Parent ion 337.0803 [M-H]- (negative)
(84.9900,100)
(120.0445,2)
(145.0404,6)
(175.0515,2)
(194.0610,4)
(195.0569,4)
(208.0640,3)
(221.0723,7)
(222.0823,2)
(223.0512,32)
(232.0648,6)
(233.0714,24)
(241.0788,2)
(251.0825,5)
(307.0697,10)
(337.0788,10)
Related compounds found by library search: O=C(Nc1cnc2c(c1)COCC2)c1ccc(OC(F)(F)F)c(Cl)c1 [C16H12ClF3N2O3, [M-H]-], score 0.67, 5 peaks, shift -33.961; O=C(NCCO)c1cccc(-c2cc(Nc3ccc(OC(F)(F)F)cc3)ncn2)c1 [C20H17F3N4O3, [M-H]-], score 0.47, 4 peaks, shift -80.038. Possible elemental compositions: C16H13F3N2O3 (-0.7 ppm), C8H16Cl2N10O (-2.9 ppm), C10H20F2O8S (+8.5 ppm); 100 CHNOPSFCl formulas within 10 ppm. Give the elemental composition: C16H13F3N2O3. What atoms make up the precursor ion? C16H12F3N2O3-. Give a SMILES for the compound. c1(OC(F)(F)F)cccc(C(=O)Nc2cnc3c(c2)COCC3)c1. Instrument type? Bruker timsTOF Pro 2. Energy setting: 40 eV. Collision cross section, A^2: 188.9.
